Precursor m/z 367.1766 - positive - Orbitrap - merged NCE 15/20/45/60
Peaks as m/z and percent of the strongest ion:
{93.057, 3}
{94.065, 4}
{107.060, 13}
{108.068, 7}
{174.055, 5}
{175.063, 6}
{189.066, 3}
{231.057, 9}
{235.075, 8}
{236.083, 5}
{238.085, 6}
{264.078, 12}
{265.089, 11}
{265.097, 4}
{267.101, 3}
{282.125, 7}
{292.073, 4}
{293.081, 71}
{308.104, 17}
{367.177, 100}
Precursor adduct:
[M+H]+
What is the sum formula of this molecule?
C20H22N4O3
Molecular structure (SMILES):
CCCNC(=O)N1N=C(c2ccc(N)cc2)c2cc3c(cc2C1C)OCO3
